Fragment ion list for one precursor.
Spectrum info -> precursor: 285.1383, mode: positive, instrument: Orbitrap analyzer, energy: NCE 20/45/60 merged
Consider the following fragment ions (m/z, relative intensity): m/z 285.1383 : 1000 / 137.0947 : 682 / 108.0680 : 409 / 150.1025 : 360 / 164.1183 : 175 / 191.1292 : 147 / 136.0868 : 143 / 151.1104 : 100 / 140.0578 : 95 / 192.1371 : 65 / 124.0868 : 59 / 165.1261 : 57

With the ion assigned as [M+H]+, the free molecule has mass 285.1383 - 1.0073 = 284.1310.
Considering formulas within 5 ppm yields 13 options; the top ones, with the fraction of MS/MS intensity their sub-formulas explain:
C10H14F2N8 +0.3 ppm, 96%
C12H17F5N2 -0.6 ppm, 18%
C20H16N2 -1.1 ppm, 18%
C12H20N4O2S +1.1 ppm, 100%
C7H15F3N8O -3.8 ppm, 90%
The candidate C12H20N4O2S wins on explained fragment intensity; error +1.1 ppm, RDBE 5.
Breaking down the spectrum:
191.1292 C10H15N4+, loss of C2H6O2S
165.1261 C9H15N3+, loss of C3H6NO2S
164.1183 C9H14N3+, loss of C3H7NO2S
151.1104 C8H13N3+, loss of C4H8NO2S
150.1025 C8H12N3+, loss of C4H9NO2S
137.0947 C7H11N3+, loss of C5H10NO2S
136.0868 C7H10N3+, loss of C5H11NO2S
124.0868 C6H10N3+, loss of C6H11NO2S
108.0680 C6H8N2+, loss of C6H13N2O2S
Result: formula C12H20N4O2S, SMILES CCS(=O)(=O)N1CCN(c2cc(C)nc(C)n2)CC1
